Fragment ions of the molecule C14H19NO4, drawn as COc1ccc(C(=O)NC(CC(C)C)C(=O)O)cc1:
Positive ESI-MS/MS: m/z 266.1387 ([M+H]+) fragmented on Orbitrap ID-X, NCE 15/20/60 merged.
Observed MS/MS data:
strong (>30%): 135.044 [C8H7O2+]
medium (5-30%): 95.049 [C6H7O+] 125.059 [C7H9O2+] 92.025 [C6H4O+]
weak (<5%): 77.038 [C6H5+] 86.096 [C5H12N+] 79.054 [C6H7+]
